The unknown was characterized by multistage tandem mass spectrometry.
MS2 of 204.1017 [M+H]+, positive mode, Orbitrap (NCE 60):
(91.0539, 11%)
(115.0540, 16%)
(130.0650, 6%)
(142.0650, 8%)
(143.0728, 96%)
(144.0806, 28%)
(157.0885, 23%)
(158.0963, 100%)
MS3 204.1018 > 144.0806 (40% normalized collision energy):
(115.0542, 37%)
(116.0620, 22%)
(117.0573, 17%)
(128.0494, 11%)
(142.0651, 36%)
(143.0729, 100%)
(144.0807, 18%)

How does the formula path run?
C12H14NO2+ -(C2H4O2)-> C10H10N+
1. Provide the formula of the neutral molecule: C12H13NO2
2. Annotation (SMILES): Cc1ccc2[nH]c(C)c(CC(=O)O)c2c1
